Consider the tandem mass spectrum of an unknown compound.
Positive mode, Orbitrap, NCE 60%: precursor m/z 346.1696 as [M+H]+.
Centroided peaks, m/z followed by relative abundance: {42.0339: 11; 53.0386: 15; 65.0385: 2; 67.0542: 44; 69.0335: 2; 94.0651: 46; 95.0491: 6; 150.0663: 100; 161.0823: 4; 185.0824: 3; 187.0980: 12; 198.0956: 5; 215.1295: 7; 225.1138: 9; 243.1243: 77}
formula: C17H23N5OS
smiles: Cn1c(N2CCCC(C(=O)N3CCSCC3)C2)nc2cccnc21
